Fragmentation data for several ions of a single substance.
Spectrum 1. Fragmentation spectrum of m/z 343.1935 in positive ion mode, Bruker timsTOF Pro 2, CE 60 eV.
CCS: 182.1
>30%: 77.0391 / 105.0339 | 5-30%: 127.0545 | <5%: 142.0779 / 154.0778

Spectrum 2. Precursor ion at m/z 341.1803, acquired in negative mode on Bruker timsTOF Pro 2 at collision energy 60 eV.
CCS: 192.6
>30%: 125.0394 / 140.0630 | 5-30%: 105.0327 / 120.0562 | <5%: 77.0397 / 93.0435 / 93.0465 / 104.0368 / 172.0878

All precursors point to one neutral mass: 342.1862 from 343.1935 as [M+H]+; 342.1876 from 341.1803 as [M-H]-.
1. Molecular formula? C19H23FN4O
2. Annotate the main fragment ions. from the [M-H]- precursor, 140.0630 C6H7FN3-, 120.0562 C6H6N3-, 105.0327 C7H5O-
3. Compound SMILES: CCc1ncnc(NCC2CCN(C(=O)c3ccccc3)CC2)c1F
